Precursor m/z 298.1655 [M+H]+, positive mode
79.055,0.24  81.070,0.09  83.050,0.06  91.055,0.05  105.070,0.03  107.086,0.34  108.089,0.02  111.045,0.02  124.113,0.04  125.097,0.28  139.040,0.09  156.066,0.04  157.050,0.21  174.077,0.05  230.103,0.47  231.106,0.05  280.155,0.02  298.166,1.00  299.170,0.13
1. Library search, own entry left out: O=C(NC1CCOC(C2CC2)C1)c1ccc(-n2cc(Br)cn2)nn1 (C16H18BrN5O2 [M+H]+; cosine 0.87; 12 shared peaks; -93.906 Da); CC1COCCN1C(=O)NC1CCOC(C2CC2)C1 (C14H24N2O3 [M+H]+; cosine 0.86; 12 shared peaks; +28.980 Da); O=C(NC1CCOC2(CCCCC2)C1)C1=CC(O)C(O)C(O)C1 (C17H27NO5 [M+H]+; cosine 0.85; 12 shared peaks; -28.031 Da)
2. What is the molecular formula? C15H23NO5
3. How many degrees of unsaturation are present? 5
4. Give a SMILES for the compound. O=C(NC1CCOC(C2CC2)C1)C1=CC(O)C(O)C(O)C1
5. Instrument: Bruker timsTOF Pro 2
6. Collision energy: 20 eV
7. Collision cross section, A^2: 173.7
